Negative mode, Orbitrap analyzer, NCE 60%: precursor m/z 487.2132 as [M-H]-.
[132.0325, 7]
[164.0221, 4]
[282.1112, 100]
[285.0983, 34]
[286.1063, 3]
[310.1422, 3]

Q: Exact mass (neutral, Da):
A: 488.2206
Q: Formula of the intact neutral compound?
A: C23H32N6O4S
Q: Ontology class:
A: Benzene and substituted derivatives / Benzenesulfonamides
Q: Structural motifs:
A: tertiary amine, sulfonamide, benzene ring, piperazine, imidazole
Q: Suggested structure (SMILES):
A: CCCc1nc(C)c2c(=O)nc(-c3cc(S(=O)(=O)N4CCN(CC)CC4)ccc3OCC)[nH]n12
